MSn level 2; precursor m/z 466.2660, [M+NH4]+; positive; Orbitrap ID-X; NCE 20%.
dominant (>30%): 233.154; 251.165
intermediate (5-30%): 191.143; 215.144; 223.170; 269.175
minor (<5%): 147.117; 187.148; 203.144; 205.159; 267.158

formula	C21H36O10
smiles	CC(C)(OC1OC(CO)C(O)C(O)C1O)C1CCC(O)(CO)C2CC(=O)C(C)(O)C2C1
name	Atractyloside A
reported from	Atractylodes lancea, Atractylodes japonica, Atractylodes macrocephala
